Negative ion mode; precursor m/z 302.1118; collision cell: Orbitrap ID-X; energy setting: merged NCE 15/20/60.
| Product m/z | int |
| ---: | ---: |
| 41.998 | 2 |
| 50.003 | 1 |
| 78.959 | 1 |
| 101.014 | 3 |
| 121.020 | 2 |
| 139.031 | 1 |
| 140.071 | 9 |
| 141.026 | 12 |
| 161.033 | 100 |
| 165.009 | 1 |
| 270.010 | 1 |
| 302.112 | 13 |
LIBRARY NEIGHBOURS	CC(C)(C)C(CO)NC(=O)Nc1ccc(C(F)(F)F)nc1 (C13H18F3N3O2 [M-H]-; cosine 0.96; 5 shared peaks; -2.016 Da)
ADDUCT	[M-H]-
NEUTRAL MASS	303.1195
FORMULA	C13H16F3N3O2
SMILES	O=C(Nc1ccc(C(F)(F)F)nc1)NC1(CO)CCCC1
